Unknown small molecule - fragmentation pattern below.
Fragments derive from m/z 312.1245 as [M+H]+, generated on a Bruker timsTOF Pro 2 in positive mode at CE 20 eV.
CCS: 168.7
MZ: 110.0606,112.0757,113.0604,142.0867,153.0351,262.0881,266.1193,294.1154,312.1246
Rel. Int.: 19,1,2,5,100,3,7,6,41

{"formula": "C15H18FNO5", "smiles": "COCC1(C(=O)O)CCN(C(=O)c2cccc(OC)c2F)C1"}
